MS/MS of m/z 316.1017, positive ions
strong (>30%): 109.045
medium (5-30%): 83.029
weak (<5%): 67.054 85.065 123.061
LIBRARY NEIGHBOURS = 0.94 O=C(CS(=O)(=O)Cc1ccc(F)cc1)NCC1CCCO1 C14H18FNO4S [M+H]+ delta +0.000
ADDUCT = [M+H]+
CANDIDATE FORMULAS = C14H18FNO4S (+1.2 ppm), C14H21NO3S2 (-5.9 ppm), C10H18FNO9 (-6.8 ppm); 46 CHNOPSFCl formulas within 10 ppm
FORMULA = C14H18FNO4S
FRAGMENTS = 109.045 C7H6F+, 85.065 C5H9O+
DIAGNOSTIC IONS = 109.045 = fluorobenzyl
SMILES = O=C(CS(=O)(=O)Cc1cccc(F)c1)NCC1CCCO1
INSTRUMENT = Bruker timsTOF Pro 2
COLLISION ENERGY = 40 eV
CCS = 166.6
